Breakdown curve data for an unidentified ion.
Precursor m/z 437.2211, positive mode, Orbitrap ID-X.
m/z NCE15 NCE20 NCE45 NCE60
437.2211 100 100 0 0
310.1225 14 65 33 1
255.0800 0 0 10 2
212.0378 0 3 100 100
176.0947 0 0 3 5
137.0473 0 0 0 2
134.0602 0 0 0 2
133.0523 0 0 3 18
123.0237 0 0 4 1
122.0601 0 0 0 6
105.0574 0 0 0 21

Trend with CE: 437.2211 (C21H33N4O4S+) dominant early, 212.0378 (C9H10NO3S+) dominant late.
1. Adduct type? [M+H]+
2. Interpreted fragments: 310.1225 C14H20N3O3S+; 255.0800 C11H15N2O3S+; 212.0378 C9H10NO3S+; 133.0523 C8H7NO+; 105.0574 C7H7N+
3. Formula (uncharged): C21H32N4O4S
4. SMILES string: C1CN(CC(=O)N2CCCCCC2)CCN1C(=O)c1ccc(C)c(NS(C)(=O)=O)c1
